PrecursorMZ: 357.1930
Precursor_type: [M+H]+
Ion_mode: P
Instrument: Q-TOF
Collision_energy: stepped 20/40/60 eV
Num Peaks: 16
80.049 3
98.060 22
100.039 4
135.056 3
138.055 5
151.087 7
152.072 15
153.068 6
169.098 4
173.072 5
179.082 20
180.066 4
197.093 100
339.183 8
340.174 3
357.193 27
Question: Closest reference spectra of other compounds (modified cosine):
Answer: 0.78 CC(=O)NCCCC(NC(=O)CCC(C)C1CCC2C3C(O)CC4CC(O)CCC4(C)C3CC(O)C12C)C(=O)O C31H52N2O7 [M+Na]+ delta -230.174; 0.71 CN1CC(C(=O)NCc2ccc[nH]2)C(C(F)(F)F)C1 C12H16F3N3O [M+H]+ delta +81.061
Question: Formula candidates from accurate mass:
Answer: C19H24N4O3 (+2.5 ppm), C14H25ClN8O (+4.9 ppm), C14H22F2N8O (-7.7 ppm); 48 CHNOPSFCl formulas within 10 ppm
Question: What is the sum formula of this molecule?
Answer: C19H24N4O3
Question: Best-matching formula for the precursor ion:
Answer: C19H25N4O3+
Question: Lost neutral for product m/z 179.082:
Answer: C10H14N2O
Question: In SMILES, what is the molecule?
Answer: CC(C)c1ccc(-c2noc(CCC(=O)NC3CCC(=O)NC3)n2)cc1
Question: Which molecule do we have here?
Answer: N-(6-oxopiperidin-3-yl)-3-{3-[4-(propan-2-yl)phenyl]-1,2,4-oxadiazol-5-yl}propanamide
